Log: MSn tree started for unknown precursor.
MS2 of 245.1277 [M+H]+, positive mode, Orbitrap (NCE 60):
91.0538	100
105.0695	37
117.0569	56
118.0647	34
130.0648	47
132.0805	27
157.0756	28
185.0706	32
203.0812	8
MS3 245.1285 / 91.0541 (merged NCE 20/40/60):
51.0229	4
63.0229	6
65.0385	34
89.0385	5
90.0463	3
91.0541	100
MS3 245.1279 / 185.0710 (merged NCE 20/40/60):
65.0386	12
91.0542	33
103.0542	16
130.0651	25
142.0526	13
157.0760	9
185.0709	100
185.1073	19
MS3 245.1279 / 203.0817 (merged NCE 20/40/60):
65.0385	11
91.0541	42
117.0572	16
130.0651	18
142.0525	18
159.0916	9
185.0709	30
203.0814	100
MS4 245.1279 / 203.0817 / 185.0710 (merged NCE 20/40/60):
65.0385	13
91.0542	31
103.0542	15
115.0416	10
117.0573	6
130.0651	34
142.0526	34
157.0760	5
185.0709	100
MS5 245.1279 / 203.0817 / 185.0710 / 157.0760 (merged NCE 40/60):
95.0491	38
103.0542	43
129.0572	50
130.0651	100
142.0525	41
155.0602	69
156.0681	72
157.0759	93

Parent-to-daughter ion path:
C14H17N2O2+, minus C7H10N2O2 gives C7H7+
C14H17N2O2+, minus C3H8O gives C11H9N2O+
C14H17N2O2+, minus C3H6 gives C11H11N2O2+, minus H2O gives C11H9N2O+, minus CO gives C10H9N2+
Molecular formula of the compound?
C14H16N2O2
Which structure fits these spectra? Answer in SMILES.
Cc1ccccc1-n1ncc(C(=O)O)c1C(C)C
Proper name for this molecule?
1-(2-methylphenyl)-5-(propan-2-yl)-1H-pyrazole-4-carboxylic acid
